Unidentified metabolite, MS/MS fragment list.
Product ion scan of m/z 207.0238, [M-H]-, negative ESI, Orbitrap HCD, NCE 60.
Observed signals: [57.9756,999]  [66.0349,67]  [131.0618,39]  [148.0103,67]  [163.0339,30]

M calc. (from [M-H]-): 207.0238 + 1.0073 = 208.0311 Da
Q: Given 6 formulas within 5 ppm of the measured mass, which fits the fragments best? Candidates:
C9H8N2O2S +2.1 ppm, 100%
C6H9FN2O3S -3.4 ppm, 89%
C8H10ClFO3 +4.0 ppm, 8%
We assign C9H8N2O2S, which fits the MS/MS peaks best (+2.1 ppm; RDBE = 7).
Key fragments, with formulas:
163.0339 C8H7N2S-, loss of carbon dioxide (CO2)
148.0103 C7H4N2S-, loss of C2H3O2
66.0349 C4H4N-, loss of C5H3NO2S
Annotation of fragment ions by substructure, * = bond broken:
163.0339 *c1c[nH]cc1-c1scnc1C
148.0103 *c1c[nH]cc1-c1scnc1*
66.0349 *c1c[nH]cc1*
ID: n1csc(-c2c[nH]cc2C(=O)O)c1C  FORMULA: C9H8N2O2S
